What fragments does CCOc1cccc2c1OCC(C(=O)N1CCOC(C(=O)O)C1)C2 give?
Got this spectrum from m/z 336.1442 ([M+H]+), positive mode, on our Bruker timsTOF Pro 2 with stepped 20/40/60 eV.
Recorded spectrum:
Big peaks (>30%): 86.0602 [C4H8NO+], 103.0548 [C8H7+], 131.0503 [C9H7O+], 132.0667 [C5H10NO3+], 149.0607 [C9H9O2+], 177.0918 [C11H13O2+], 336.1439 [C17H22NO6+]
Mid-size peaks (5-30%): 77.0390 [C6H5+], 91.0551 [C7H7+], 107.0502 [C7H7O+], 121.0648 [C8H9O+], 130.0511 [C5H8NO3+]
Ion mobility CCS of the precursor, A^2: 178.5
